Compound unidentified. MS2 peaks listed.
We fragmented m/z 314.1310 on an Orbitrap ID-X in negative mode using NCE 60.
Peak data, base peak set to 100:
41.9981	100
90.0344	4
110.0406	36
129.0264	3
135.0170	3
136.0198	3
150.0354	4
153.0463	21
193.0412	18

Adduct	[M-H]-
Formula	C17H18FN3O2
Name	5-{2-[ethyl(phenyl)amino]acetamido}-2-fluorobenzamide
Smiles	CCN(CC(=O)Nc1ccc(F)c(C(N)=O)c1)c1ccccc1
